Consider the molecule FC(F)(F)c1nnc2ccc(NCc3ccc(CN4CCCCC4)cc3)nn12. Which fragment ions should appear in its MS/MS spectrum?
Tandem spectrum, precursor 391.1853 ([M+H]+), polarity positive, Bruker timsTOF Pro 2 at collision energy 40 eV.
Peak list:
84.081 5 C5H10N+
91.055 6 C7H7+
103.055 5 C8H7+
104.062 5
118.066 6 C8H8N+
214.034 10 C7H3F3N5+
286.090 52 C14H10F2N5+
306.097 100 C14H11F3N5+
CCS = 184.2
